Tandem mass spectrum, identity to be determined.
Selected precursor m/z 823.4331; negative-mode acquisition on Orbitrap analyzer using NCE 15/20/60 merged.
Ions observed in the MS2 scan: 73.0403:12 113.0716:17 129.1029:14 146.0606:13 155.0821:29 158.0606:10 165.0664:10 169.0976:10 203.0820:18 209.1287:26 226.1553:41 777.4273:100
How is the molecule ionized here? [M+HCOO]-
Which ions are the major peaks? 777.4273 C40H57N8O8-
Annotate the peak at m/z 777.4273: C40H57N8O8-
Give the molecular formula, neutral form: C40H58N8O8
Metabolite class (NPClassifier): Amino acids and Peptides > Oligopeptides
Functional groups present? lactam, benzene ring, pyrrolidine
Report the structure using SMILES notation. CCC(C)C1NC(=O)C2CCCN2C(=O)C2CCCN2C(=O)C2CCCN2C(=O)C(CC(C)C)NC(=O)CNC(=O)CNC(=O)C(Cc2ccccc2)NC1=O
Identify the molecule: Heterophyllin B
Natural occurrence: Pseudostellaria heterophylla, Stellaria palustris
